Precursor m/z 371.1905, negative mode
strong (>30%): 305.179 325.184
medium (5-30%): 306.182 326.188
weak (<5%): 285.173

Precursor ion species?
[M+HCOO]-
Theoretical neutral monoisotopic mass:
326.1918
Which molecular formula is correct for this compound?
C16H24F2N4O
Assign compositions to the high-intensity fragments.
325.184 C16H23F2N4O-; 305.179 C16H22FN4O-
What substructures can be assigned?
amide, piperidine, pyrazole
Translate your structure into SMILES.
Cn1nccc1N1CCCC(NC(=O)C2CCCC(F)(F)C2)C1
Which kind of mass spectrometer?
Bruker timsTOF Pro 2
CE:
20 eV
CCS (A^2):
189.4
